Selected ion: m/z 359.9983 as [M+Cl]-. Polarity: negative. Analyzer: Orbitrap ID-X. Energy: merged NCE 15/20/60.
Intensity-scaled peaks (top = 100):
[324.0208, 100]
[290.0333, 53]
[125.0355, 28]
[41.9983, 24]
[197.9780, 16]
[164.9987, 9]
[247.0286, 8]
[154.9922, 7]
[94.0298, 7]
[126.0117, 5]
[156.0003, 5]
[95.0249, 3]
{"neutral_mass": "325.0288", "formula": "C13H12ClN3O3S", "smiles": "O=C(CSCc1cc(=O)[nH]c(=O)[nH]1)Nc1ccc(Cl)cc1"}
